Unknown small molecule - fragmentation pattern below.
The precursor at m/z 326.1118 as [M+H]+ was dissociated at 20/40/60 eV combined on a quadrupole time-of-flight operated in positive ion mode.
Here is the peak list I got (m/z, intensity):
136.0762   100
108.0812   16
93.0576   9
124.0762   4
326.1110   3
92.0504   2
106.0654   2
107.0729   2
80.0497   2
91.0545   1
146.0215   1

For [M+H]+ the neutral molecule weighs 326.1118 - 1.0073 = 325.1045.
Accurate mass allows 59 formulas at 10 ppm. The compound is C15H14F3N3O2 (+2.2 ppm, 9 rings plus double bonds).
Consistent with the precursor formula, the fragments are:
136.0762 C8H10NO+, loss of C7H5F3N2O
124.0762 C7H10NO+, loss of C8H5F3N2O
108.0812 C7H10N+, loss of C8H5F3N2O2
93.0576 C6H7N+, loss of C9H8F3N2O2
Conclusion: N-[(4,6-dimethyl-2-oxo-1,2-dihydropyridin-3-yl)methyl]-5-(trifluoromethyl)pyridine-2-carboxamide, C15H14F3N3O2, Cc1cc(C)c(CNC(=O)c2ccc(C(F)(F)F)cn2)c(=O)[nH]1.
